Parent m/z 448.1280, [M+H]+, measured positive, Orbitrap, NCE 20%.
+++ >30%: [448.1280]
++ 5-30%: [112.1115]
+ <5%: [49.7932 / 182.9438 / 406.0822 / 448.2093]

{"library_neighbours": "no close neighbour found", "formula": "C23H27BrFNO2", "fragments": "182.9438 C7H4BrO+; 112.1115 C7H14N+", "rdbe": "10", "class": "Benzene and substituted derivatives / Benzophenones", "groups": "ketone, tertiary amine, benzene ring, aryl fluoride, aryl bromide", "name": "Ro 48-8071", "smiles": "C=CCN(C)CCCCCCOc1ccc(C(=O)c2ccc(Br)cc2)c(F)c1"}
